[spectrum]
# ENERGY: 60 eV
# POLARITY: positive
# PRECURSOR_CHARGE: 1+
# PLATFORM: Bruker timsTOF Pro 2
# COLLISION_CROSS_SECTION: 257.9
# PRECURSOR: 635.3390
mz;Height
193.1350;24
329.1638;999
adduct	[2M+Na]+
formula	C17H23FN2O2
fragments	329.1638 C17H23FN2NaO2+
groups	amide; alcohol; tertiary amine; benzene ring; piperazine; aryl fluoride
smiles	c1cc(F)cc(CC(=O)N2CCN(C3CCCC3O)CC2)c1
